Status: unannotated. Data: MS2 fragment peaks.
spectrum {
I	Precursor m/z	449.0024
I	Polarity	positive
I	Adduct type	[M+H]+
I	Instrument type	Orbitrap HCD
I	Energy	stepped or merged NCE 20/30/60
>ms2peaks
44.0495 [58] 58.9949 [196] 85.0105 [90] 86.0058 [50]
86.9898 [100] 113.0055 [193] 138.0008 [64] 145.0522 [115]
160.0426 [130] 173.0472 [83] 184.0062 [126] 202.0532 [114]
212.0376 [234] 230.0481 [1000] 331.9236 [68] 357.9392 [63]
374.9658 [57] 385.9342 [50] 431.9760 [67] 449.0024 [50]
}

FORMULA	C15H17IN2O4S
GROUPS	ester, imide, primary amine, thioether, benzene ring
SMILES	CCOC(=O)C(N)CSC1CC(=O)N(c2ccc(I)cc2)C1=O
NAME	ethyl S-[1-(4-iodophenyl)-2,5-dioxopyrrolidin-3-yl]cysteinate
